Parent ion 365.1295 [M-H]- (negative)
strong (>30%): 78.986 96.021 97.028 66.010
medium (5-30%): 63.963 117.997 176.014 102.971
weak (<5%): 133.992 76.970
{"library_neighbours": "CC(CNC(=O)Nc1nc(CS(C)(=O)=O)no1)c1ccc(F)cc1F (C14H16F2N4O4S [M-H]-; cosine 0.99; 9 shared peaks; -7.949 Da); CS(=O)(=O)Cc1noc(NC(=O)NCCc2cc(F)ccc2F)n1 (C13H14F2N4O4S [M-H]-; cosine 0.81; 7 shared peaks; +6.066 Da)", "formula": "C16H22N4O4S", "smiles": "Cc1cc(C)c(CCNC(=O)Nc2nc(CS(C)(=O)=O)no2)c(C)c1", "instrument": "Bruker timsTOF Pro 2", "collision_energy": "60 eV", "ccs": "188.4"}
